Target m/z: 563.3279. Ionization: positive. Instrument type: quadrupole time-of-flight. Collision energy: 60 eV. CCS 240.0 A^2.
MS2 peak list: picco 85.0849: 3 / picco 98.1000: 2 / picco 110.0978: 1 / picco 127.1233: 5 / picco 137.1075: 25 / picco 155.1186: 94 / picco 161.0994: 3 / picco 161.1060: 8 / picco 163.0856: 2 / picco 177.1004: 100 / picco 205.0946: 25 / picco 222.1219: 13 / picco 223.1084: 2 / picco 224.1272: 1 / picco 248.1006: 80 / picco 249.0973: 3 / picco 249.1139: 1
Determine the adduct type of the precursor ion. [2M+Na]+
Exact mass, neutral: 270.1692
What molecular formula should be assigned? C12H22N4O3
IHD? 4
SMILES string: CCNC(=O)NC(=O)CN(C)C1CCCCNC1=O
Record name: 3-ethyl-1-{2-[methyl(2-oxoazepan-3-yl)amino]acetyl}urea
